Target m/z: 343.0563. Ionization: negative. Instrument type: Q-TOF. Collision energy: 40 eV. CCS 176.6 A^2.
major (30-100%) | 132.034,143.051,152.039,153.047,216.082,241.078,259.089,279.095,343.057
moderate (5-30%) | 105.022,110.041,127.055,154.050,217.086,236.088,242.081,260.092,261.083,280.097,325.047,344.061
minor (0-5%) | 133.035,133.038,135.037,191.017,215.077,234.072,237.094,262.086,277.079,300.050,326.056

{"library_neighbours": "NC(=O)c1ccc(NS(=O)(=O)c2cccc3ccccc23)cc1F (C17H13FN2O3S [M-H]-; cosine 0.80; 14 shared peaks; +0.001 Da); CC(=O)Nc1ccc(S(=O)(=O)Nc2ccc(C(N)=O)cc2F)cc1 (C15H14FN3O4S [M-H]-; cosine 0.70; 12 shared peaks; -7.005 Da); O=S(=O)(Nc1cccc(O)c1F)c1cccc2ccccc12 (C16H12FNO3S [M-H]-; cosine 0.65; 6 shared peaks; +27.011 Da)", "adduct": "[M-H]-", "formula": "C17H13FN2O3S", "rdbe": "12", "smiles": "NC(=O)c1ccc(NS(=O)(=O)c2cccc3ccccc23)c(F)c1", "name": "3-fluoro-4-(naphthalene-1-sulfonamido)benzamide"}
